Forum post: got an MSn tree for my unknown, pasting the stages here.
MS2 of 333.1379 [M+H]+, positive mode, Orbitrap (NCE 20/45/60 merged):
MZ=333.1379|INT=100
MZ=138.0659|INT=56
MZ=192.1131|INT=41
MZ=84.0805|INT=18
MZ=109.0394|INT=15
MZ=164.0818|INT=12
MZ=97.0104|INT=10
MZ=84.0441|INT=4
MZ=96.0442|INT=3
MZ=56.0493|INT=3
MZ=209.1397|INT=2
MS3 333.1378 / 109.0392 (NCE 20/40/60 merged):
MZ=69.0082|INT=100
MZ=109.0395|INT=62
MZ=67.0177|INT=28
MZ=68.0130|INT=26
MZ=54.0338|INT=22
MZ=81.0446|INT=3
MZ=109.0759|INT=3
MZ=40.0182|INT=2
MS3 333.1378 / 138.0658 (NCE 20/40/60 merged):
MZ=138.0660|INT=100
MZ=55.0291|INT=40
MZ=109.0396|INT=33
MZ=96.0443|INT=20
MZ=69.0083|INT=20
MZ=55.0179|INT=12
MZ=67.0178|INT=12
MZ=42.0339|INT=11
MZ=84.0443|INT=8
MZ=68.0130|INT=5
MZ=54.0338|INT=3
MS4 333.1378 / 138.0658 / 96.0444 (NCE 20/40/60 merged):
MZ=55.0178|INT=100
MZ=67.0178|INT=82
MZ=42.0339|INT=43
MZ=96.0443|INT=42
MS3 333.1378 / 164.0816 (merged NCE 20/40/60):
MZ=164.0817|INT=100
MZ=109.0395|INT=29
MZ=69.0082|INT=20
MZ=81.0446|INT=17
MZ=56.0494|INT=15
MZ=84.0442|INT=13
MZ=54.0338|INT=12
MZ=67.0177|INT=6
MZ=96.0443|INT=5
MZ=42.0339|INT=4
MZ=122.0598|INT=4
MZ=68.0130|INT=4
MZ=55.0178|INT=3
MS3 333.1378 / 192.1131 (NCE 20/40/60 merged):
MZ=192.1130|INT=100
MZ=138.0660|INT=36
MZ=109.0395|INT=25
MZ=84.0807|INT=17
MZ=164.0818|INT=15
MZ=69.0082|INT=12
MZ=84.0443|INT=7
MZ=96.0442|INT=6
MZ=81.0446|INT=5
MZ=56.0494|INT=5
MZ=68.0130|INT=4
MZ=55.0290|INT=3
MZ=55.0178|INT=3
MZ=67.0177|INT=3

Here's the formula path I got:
C16H21N4O2S+, minus C11H16N2OS gives C5H5N2O+
C16H21N4O2S+, minus C10H13NOS gives C6H8N3O+, minus CH2N2 gives C5H6NO+
C16H21N4O2S+, minus C8H11NOS gives C8H10N3O+
C16H21N4O2S+, minus C6H7NOS gives C10H14N3O+
formula: C16H20N4O2S
smiles: s1cccc1CC(=O)NC1CCN(c2nc(=O)cc(C)[nH]2)CC1
